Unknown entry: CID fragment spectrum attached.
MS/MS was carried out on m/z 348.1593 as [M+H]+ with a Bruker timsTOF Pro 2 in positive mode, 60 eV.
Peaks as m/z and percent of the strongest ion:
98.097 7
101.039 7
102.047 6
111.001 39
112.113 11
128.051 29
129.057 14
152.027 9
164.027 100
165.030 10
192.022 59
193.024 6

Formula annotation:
C17H22ClN5O
What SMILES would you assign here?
Cc1c(C(=O)NCCN2CCCCC2)nnn1-c1cccc(Cl)c1
